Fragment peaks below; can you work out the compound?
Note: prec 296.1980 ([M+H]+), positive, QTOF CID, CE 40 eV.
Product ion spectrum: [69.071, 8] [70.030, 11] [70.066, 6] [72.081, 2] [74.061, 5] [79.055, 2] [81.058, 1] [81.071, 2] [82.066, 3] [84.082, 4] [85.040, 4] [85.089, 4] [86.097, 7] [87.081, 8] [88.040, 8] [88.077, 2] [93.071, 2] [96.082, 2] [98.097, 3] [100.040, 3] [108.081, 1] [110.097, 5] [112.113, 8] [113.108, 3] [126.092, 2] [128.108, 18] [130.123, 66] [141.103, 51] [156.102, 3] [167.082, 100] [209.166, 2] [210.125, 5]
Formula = C15H25N3O3
Smiles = CCC1(C)CN(C(=O)Nc2cc(C(C)(C)C)on2)CCO1
Name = N-(5-tert-butyl-1,2-oxazol-3-yl)-2-ethyl-2-methylmorpholine-4-carboxamide
